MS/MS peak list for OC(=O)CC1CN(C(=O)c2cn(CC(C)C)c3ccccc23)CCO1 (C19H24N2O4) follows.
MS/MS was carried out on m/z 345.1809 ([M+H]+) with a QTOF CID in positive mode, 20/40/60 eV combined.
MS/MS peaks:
200.1075 <100%>
144.0449 <43%>
345.1813 <36%>
116.0499 <7%>
88.0401 <5%>
CCS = 265.8
